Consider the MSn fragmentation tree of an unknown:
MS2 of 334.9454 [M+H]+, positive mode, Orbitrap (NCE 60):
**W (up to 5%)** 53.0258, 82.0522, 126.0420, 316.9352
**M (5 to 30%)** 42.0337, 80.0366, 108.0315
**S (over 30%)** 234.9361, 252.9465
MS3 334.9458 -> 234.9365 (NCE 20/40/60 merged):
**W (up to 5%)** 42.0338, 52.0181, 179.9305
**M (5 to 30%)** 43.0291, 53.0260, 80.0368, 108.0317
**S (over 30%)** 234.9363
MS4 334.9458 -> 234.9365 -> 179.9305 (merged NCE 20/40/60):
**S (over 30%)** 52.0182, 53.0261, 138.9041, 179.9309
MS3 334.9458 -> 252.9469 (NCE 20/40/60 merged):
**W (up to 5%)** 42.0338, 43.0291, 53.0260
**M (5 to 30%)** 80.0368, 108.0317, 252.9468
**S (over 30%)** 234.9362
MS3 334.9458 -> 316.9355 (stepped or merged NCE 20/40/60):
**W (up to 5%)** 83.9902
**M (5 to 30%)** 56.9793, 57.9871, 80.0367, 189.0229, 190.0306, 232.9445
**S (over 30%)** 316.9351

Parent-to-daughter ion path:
C8H8IN4OS+ -(C3H4N2S)-> C5H4IN2O+ -(C2HNO)-> C3H3IN+
C8H8IN4OS+ -(H2O)-> C8H6IN4S+
Molecular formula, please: C8H7IN4OS. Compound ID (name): 4-iodo-1-methyl-N-(1,3-thiazol-2-yl)-1H-pyrazole-3-carboxamide. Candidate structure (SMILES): Cn1cc(I)c(C(=O)Nc2nccs2)n1.
